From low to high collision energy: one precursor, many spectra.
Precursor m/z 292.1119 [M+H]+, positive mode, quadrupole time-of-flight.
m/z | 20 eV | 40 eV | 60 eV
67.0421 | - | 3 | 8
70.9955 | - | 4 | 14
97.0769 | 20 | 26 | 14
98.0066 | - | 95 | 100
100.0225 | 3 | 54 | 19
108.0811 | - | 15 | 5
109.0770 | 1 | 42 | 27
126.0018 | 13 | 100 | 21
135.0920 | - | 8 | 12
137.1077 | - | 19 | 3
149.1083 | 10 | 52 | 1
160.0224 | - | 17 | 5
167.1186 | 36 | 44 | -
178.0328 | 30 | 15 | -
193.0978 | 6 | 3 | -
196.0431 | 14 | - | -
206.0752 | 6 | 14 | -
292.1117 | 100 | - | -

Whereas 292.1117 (C14H18N3O2S+) is the most intense fragment under gentle conditions, 98.0066 (C4H4NS+) prevails under harsh ones.
Fragments: 206.0752 C10H12N3S+, 196.0431 C9H10NO2S+, 178.0328 C9H8NOS+, 167.1186 C9H15N2O+, 160.0224 C9H6NS+, 149.1083 C9H13N2+, 137.1077 C8H13N2+, 135.0920 C8H11N2+
Formula: C14H17N3O2S
Smiles: c1(C2OCCC2C(=O)Nc2ccsc2)cnn(C)c1C
